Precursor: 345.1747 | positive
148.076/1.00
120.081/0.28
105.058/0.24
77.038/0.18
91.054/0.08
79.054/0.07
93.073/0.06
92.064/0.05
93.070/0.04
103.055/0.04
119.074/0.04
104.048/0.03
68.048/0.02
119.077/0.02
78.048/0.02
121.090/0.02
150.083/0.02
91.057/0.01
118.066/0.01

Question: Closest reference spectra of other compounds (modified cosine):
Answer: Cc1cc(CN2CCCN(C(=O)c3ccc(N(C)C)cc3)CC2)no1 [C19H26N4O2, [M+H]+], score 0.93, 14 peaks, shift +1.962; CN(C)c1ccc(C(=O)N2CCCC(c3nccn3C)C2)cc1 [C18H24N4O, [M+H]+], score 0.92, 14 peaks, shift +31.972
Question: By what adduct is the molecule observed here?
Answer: [M+H]+
Question: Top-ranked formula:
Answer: C18H24N4OS
Question: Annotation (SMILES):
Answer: Cc1ncc(CN2CCN(C(=O)c3ccc(N(C)C)cc3)CC2)s1
Question: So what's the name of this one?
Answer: N,N-dimethyl-4-{4-[(2-methyl-1,3-thiazol-5-yl)methyl]piperazine-1-carbonyl}aniline
Question: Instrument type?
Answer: Bruker timsTOF Pro 2
Question: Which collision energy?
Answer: 60 eV
Question: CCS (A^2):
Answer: 285.1
